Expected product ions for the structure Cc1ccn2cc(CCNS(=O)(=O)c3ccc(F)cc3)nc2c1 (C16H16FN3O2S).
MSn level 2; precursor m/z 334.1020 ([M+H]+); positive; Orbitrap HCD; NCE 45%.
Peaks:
- high: 159.0917 [C10H11N2+]	146.0839 [C9H10N2+]
- mid: 334.1020 [C16H17FN3O2S+]	173.0949	158.0840 [C10H10N2+]	147.0917 [C9H11N2+]	145.0761 [C9H9N2+]
- low: 174.1028 [C10H12N3+]	172.0871 [C10H10N3+]	142.9962 [C6H4FOS+]
